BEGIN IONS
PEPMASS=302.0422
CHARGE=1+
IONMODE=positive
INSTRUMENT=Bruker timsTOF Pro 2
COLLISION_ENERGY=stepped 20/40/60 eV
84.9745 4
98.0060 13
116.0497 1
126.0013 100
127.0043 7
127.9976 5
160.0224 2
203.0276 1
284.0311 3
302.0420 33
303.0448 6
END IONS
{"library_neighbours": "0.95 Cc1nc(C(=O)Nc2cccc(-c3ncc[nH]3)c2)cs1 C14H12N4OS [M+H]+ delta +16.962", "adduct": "[M+H]+", "formula": "C14H11N3OS2", "precursor_ion": "C14H12N3OS2+", "fragments": "284.0311 C14H10N3S2+; 126.0013 C5H4NOS+; 98.0060 C4H4NS+", "neutral_losses": "H2O (water) to 284.0311", "rdbe": "11", "smiles": "Cc1nc(C(=O)Nc2cccc(-c3nccs3)c2)cs1"}
